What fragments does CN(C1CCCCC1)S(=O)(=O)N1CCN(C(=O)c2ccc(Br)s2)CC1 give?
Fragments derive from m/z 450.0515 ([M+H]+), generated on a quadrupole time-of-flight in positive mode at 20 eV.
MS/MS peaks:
msms = [
    (149.0372,41),
    (188.8994,162),
    (219.9433,22),
    (219.9523,23),
    (221.9398,71),
    (274.9852,1000),
    (275.9818,28),
    (278.9747,31),
    (288.1363,28),
    (367.9725,610),
    (367.9774,187),
    (368.9870,24),
    (371.9642,45),
    (450.0498,289)
]
CCS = 195.0
